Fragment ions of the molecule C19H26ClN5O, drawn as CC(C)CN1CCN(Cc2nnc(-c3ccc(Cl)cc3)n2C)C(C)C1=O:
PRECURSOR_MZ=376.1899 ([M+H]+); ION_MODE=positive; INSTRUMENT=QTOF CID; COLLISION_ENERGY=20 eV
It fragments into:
376.1905 64 C19H27ClN5O+
348.1951 19 C18H27ClN5+
249.0900 5 C12H14ClN4+
208.0519 5
206.0483 9 C10H9ClN3+
183.1497 100 C10H19N2O+
155.1546 18 C9H19N2+
CCS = 196.2
